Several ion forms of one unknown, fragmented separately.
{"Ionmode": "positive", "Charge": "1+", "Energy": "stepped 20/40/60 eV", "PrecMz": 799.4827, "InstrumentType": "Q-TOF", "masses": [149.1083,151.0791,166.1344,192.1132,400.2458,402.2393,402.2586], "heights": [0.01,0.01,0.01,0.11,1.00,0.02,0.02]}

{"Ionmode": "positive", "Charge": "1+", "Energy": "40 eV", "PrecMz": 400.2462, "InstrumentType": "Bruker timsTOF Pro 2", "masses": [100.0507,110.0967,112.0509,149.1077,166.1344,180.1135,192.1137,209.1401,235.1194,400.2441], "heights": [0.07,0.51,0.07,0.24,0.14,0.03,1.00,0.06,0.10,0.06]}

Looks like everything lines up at 399.2377 from 799.4827 as [2M+H]+; 399.2389 from 400.2462 as [M+H]+ neutral.
- Neutral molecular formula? C20H29N7O2
- Give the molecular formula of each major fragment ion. from the [2M+H]+ precursor, 400.2458 C20H30N7O2+, 192.1132 C10H14N3O+
- Give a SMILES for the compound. C1CN(C(=O)NCCc2ccc(N(C)C)nc2)C(c2n[nH]c(=O)n2C)C1C1CC1
